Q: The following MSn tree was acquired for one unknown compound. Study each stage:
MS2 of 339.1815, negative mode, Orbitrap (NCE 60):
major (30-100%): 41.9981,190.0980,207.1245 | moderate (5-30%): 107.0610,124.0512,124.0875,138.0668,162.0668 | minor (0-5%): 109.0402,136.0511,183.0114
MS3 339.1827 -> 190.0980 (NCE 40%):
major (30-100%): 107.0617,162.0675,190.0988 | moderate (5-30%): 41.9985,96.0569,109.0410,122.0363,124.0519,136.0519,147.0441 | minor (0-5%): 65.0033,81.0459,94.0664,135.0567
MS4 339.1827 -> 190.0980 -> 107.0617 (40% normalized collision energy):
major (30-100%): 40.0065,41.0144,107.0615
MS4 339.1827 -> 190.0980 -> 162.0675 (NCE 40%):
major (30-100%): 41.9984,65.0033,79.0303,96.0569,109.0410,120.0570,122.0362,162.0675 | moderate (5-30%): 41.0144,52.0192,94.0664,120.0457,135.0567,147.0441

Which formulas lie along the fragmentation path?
C19H23N4O2- -(C9H11NO)-> C10H12N3O- -(C4H5NO)-> C6H7N2-
C19H23N4O2- -(C9H11NO)-> C10H12N3O- -(C2H4)-> C8H8N3O-
adduct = [M-H]-
formula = C19H24N4O2
smiles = Cc1ccc(CC(=O)NC2CCCN(c3nc(C)cc(=O)[nH]3)C2)cc1
